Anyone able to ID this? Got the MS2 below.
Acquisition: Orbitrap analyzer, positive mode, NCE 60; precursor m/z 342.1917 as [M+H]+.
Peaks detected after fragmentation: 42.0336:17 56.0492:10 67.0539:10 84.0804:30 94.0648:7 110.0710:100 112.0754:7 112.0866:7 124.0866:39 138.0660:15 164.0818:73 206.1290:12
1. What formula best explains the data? C18H23N5O2
2. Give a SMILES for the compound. CN(C(=O)C1CCCN(C(=O)Nc2ccccc2)C1)c1cnn(C)c1
